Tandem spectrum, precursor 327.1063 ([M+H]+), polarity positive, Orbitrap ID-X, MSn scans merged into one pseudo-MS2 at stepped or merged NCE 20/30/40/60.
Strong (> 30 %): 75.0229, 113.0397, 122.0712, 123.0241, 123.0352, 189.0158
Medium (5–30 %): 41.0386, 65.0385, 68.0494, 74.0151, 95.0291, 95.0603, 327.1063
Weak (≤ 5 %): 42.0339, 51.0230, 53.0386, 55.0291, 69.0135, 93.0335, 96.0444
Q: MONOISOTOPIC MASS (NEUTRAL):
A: 326.0991
Q: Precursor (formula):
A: C14H14F3N4O2+
Q: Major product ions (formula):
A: 189.0158 C8H4F3O2+; 123.0241 C7H4FO+; 122.0712 C6H8N3+; 75.0229 C6H3+; 68.0494 C4H6N+
Q: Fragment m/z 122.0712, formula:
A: C6H8N3+
Q: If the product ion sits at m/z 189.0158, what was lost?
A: C6H10N4
Q: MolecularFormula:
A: C14H13F3N4O2
Q: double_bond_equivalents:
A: 9
Q: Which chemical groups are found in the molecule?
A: amide; benzene ring; trifluoromethyl
Q: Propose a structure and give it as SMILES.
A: O=C(NC1CCCn2ncnc21)c1ccccc1OC(F)(F)F
